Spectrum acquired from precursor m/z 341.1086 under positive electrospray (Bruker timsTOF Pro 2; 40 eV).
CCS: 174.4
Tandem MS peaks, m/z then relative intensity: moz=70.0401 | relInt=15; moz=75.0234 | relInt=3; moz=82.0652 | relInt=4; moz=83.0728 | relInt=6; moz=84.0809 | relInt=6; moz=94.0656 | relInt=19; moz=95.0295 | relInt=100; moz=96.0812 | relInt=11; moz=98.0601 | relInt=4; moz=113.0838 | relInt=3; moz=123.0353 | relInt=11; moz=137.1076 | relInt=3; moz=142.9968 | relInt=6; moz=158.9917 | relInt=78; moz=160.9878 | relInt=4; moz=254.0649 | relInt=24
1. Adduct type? [M+H]+
2. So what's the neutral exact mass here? 340.1005
3. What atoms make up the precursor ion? C14H18FN4O3S+
4. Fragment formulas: 254.0649 C12H13FNO2S+, 158.9917 C6H4FO2S+, 95.0295 C6H4F+
5. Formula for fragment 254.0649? C12H13FNO2S+
6. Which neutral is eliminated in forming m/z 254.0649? C2H5N3O
7. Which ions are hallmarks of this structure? 84.0809 = tetrahydropyridinium (piperidine type)
8. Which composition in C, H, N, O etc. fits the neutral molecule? C14H17FN4O3S
9. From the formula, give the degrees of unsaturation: 8
10. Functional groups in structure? alcohol; sulfonamide; benzene ring; piperidine; aryl fluoride
11. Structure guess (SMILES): O=S(=O)(c1ccc(F)cc1)N1CCCC(O)(Cn2ccnn2)C1
